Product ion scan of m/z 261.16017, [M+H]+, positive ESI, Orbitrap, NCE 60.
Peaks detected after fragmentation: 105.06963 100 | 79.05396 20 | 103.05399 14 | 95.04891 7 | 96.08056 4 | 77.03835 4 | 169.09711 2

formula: C15H20N2O2
smiles: O=C1NCC2(CCN(CCc3ccccc3)CC2)O1
name: fenspiride
